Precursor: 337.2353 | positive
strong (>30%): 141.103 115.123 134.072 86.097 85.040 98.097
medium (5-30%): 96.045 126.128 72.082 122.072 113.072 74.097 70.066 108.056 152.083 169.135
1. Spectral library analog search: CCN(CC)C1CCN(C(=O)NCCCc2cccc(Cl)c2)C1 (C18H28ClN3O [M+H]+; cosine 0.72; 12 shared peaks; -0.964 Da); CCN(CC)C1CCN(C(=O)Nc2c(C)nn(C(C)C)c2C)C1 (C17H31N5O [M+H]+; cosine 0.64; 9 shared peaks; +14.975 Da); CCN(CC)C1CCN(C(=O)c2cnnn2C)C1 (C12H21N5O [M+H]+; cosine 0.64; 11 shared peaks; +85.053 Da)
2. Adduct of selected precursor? [M+H]+
3. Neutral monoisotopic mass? 336.2274
4. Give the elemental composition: C16H28N6O2
5. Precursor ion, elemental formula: C16H29N6O2+
6. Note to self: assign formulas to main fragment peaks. 141.103 C7H13N2O+; 134.072 C7H8N3+; 115.123 C6H15N2+; 86.097 C5H12N+; 85.040 C3H5N2O+
7. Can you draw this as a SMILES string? CCN(CC)C1CCN(C(=O)NCc2nnc(C3CCCO3)[nH]2)C1
8. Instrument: Bruker timsTOF Pro 2
9. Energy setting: 60 eV
10. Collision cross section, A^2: 181.2
